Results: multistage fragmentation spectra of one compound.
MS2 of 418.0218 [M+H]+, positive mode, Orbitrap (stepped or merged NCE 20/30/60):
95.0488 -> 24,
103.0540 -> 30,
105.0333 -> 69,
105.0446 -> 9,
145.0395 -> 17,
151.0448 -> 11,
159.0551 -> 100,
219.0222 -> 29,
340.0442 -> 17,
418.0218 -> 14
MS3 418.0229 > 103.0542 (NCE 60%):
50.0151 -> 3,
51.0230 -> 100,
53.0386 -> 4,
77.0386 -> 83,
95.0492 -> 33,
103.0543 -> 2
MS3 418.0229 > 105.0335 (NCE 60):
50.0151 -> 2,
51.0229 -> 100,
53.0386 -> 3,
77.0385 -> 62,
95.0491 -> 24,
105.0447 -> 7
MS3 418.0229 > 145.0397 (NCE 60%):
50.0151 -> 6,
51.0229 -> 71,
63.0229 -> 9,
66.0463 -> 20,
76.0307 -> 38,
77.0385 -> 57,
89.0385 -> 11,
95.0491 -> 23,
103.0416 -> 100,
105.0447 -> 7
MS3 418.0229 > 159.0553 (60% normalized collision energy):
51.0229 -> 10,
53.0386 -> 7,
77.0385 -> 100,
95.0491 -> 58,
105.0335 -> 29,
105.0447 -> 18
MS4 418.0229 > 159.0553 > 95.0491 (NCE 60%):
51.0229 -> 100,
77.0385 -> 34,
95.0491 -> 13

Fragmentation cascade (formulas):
C18H17BrN3O2S+ -(C10H10BrN3O2S)-> C8H7+
formula	C18H16BrN3O2S
smiles	Cc1cc(Br)cc(C)c1NC(=O)Cn1nc(-c2ccccc2)oc1=S
